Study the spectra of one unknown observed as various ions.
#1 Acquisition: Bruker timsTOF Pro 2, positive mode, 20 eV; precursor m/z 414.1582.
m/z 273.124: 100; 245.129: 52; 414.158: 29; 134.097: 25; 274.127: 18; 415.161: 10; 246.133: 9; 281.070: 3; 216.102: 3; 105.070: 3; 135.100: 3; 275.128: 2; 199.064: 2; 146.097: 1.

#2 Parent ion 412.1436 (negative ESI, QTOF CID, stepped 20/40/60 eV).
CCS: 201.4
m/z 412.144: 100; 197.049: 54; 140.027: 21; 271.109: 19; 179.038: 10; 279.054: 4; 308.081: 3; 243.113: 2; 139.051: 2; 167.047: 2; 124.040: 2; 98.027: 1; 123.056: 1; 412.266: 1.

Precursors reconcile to 413.1509 from 414.1582 as [M+H]+, 413.1509 from 412.1436 as [M-H]-.
Best-fit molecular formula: C22H24ClN3O3. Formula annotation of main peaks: from the [M+H]+ precursor, 273.124 C15H17N2O3+; 245.129 C14H17N2O2+; 216.102 C13H14NO2+; 134.097 C9H12N+. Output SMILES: Cc1c(Cl)cccc1NC(=O)CNC(=O)C1CC(=O)N(CCc2ccccc2)C1.
